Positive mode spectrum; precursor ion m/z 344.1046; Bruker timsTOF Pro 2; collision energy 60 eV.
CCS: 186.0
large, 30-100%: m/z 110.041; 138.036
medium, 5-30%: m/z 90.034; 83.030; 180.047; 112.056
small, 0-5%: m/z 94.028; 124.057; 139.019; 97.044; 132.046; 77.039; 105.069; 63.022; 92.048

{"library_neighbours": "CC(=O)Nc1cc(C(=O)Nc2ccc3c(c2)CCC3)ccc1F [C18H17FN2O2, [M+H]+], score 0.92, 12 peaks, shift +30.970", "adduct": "[M+H]+", "candidate_formulas": "C17H14FN3O4 (+1.4 ppm), C9H15F6N3O4 (+1.9 ppm), C15H14ClN7O (+7.3 ppm); 82 CHNOPSFCl formulas within 10 ppm", "formula": "C17H14FN3O4", "fragments": "180.047 C9H7FNO2+, 138.036 C7H5FNO+, 124.057 C7H7FN+, 112.056 C6H7FN+, 110.041 C6H5FN+", "smiles": "CC(=O)Nc1cc(C(=O)Nc2ccc3c(c2)oc(=O)n3C)ccc1F", "name": "3-acetamido-4-fluoro-N-(3-methyl-2-oxo-2,3-dihydro-1,3-benzoxazol-6-yl)benzamide"}
